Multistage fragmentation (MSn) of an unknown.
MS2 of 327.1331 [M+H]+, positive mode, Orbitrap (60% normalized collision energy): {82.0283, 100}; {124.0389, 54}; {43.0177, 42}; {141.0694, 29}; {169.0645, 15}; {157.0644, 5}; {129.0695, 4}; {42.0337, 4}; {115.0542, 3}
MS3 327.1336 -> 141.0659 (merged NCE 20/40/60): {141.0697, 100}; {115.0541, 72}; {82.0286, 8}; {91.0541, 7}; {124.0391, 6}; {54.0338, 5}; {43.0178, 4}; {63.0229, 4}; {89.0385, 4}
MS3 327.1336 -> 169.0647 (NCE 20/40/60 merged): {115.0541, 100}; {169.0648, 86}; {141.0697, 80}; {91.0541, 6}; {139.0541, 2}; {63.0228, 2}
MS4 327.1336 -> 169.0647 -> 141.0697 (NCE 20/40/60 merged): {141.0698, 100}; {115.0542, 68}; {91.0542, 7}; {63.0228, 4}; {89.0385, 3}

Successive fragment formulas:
C18H19N2O4+ -(C12H10O2)-> C6H9N2O2+
C18H19N2O4+ -(C6H10N2O3)-> C12H9O+ -(CO)-> C11H9+
Anyone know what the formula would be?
C18H18N2O4
Translate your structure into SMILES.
Cc1noc(C)c1C(=O)N1CCC2(CC1)OC(=O)c1ccccc12
